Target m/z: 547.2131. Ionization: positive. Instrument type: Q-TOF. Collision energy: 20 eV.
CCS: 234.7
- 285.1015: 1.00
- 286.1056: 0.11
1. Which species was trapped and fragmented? [2M+Na]+
2. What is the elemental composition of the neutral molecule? C14H15FN2O2
3. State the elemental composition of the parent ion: C28H30F2N4NaO4+
4. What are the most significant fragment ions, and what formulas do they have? 285.1015 C14H15FN2NaO2+
